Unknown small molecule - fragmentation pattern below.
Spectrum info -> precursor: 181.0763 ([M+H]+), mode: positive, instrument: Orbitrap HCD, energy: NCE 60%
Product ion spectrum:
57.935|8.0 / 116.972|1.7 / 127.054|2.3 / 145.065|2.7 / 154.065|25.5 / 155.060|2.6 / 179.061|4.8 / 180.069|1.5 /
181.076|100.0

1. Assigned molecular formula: C12H8N2
2. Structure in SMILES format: c1cnc2c(c1)ccc1cccnc12
3. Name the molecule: 1,10-phenanthroline
